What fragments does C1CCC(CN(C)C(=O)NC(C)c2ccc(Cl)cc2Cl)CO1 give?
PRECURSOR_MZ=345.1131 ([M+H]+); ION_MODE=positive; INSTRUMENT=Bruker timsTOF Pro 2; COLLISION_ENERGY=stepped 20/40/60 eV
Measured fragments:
strong (>30%): 173.1289 130.1231
medium (5-30%): 345.1136 172.9924 137.0157 102.0466 101.0388 97.0650 81.0697
weak (<5%): 156.1027
CCS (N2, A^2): 178.9
